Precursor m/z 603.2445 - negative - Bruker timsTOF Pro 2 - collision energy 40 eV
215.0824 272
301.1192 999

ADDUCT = [2M-H]-
FORMULA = C16H18N2O4
PRECURSOR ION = C32H35N4O8-
FRAGMENTS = 301.1192 C16H17N2O4-, 215.0824 C12H11N2O2-
SMILES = COc1ccc2cc(C(=O)NC(C)CC(=O)O)c(C)nc2c1
